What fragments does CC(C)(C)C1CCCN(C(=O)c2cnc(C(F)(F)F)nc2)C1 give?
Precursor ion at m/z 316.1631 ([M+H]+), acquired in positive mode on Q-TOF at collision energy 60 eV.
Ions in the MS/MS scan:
68.995/6 CF3+, 120.006/54, 125.016/6, 147.018/45 C5H2F3N2+, 165.027/5, 175.013/100 C6H2F3N2O+
Collision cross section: 174.8
